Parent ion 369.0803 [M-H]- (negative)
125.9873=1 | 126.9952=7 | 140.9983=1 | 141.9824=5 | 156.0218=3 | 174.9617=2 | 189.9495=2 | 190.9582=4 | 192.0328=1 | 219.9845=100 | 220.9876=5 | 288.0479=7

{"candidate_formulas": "C13H18N6O3S2 (-1.6 ppm), C15H19ClN4O3S (+2.5 ppm), C8H22Cl2FN6O3P (+6.4 ppm), C11H15N8O5P (-7.4 ppm); 155 CHNOPSFCl formulas within 10 ppm", "formula": "C15H19ClN4O3S", "fragments": "288.0479 C12H15ClNO3S-, 219.9845 C7H7ClNO3S-, 190.9582 C6H4ClO3S-, 126.9952 C6H4ClO-", "groups": "sulfonamide; benzene ring; aryl chloride", "smiles": "CN(Cc1nnc[nH]1)S(=O)(=O)c1cc(Cl)ccc1OCCC1CC1", "instrument": "Bruker timsTOF Pro 2", "collision_energy": "40 eV", "ccs": "179.6"}
